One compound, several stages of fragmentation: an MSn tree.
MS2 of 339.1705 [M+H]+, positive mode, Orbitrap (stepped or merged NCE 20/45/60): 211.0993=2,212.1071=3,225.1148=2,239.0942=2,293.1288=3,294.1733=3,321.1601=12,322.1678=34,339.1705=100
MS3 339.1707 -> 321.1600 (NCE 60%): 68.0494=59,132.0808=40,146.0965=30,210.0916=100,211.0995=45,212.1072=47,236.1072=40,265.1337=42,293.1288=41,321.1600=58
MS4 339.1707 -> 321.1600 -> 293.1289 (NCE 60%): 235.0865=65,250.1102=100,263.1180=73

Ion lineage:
C20H23N2O3+ -(H2O)-> C20H21N2O2+ -(C2H4)-> C18H17N2O2+
{"formula": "C20H22N2O3", "smiles": "COc1ccc2c(c1)N1C(=O)CC34C=CC[N+]5([O-])CCC2C(CC3)C145"}
